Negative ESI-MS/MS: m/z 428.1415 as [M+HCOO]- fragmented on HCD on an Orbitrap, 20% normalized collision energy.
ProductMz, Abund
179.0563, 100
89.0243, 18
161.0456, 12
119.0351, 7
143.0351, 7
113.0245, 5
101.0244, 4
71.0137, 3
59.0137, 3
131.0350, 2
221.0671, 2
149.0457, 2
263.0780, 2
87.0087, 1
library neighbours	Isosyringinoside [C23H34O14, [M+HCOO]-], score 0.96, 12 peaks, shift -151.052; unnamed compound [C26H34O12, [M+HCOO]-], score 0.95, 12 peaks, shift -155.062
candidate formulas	C12H25ClF3N3O5 (-0.5 ppm), C14H25NO11 (+1.4 ppm), C14H24F2N3O5P (+3.0 ppm), C19H18F5N3 (+3.2 ppm), C10H23FN9O2PS (+4.2 ppm); 51 CHNOPSFCl formulas within 5 ppm
formula	C14H25NO11
class	Organic oxygen compounds / Organooxygen compounds
smiles	O(C1OC(CO)C(O)C(O)C1O)C1C(CO)OC(O)C(NC(C)=O)C1O
name	N-acetyllactosamine
